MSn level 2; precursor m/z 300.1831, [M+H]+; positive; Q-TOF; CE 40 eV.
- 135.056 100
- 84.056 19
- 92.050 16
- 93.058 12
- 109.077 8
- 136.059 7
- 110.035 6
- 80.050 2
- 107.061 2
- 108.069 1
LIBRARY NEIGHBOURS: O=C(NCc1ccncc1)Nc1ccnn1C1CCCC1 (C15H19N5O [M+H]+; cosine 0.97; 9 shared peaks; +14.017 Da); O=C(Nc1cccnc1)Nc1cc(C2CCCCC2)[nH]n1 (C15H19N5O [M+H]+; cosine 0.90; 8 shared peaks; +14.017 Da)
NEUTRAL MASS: 299.1746
CANDIDATE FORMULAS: C15H26ClN3O (-2.1 ppm), C16H21N5O (+4.1 ppm), C16H29NS2 (+5.6 ppm); 15 CHNOPSFCl formulas within 10 ppm
FORMULA: C16H21N5O
FRAGMENTS: 135.056 C7H7N2O+; 109.077 C6H9N2+; 93.058 C6H7N+; 92.050 C6H6N+; 84.056 C3H6N3+
NAME: 3-(1-cyclohexyl-1H-pyrazol-5-yl)-1-[(pyridin-4-yl)methyl]urea
SMILES: O=C(NCc1ccncc1)Nc1ccnn1C1CCCCC1
